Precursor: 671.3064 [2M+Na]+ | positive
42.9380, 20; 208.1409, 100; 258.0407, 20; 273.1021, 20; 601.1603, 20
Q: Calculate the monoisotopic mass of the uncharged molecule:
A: 324.1586
Q: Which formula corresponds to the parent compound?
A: C18H20N4O2
Q: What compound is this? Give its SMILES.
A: Cc1cnn(CC2CCCN2C(=O)COc2ccc(C#N)cc2)c1
Q: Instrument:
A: Bruker timsTOF Pro 2
Q: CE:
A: 60 eV
Q: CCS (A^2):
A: 242.8
